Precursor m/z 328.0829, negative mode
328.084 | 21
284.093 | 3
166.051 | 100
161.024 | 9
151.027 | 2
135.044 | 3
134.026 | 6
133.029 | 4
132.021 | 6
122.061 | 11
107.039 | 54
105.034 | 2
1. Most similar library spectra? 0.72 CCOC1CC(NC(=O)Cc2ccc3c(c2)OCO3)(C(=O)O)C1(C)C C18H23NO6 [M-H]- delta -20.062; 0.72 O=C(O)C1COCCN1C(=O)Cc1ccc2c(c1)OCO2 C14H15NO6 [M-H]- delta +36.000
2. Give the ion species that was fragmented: [M-H]-
3. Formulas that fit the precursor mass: C17H15NO6 (+0.7 ppm), C17H16ClN3O2 (-8.9 ppm), C10H15F4N5OS (-9.6 ppm); 66 CHNOPSFCl formulas within 10 ppm
4. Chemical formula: C17H15NO6
5. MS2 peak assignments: 166.051 C8H8NO3-; 161.024 C9H5O3-; 132.021 C8H4O2-; 122.061 C7H8NO-; 107.039 C6H5NO-
6. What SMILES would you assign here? COc1ccc(NC(=O)Cc2ccc3c(c2)OCO3)c(C(=O)O)c1
7. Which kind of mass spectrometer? Bruker timsTOF Pro 2
8. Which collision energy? stepped 20/40/60 eV
9. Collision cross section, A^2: 181.9
